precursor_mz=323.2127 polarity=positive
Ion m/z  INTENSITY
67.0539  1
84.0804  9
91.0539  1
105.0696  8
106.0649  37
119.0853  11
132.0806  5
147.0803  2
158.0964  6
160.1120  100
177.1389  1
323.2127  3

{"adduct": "[M+H]+", "formula": "C21H26N2O", "precursor_ion": "C21H27N2O+", "fragments": "160.1120 C11H14N+, 119.0853 C9H11+, 106.0649 C7H8N+", "groups": "amide; aniline nitrogen; benzene ring; pyrrolidine", "smiles": "C1(CNC(=O)CCc2ccccc2C)CCCN1c1ccccc1", "instrument": "Orbitrap ID-X", "collision_energy": "45% (normalized)"}
